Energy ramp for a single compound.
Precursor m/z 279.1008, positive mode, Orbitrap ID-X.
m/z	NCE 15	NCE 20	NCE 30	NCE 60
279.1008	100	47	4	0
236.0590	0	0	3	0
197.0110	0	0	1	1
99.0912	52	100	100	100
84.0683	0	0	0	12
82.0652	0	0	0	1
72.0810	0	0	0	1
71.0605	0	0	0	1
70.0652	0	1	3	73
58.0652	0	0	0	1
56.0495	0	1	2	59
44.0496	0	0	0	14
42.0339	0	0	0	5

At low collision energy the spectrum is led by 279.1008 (C13H16ClN4O+); at high energy, 99.0912 (C5H11N2+) takes over.
Adduct: [M+H]+
Formula: C13H15ClN4O
Smiles: O=c1nc(CN2CCNCC2)[nH]c2ccc(Cl)cc12
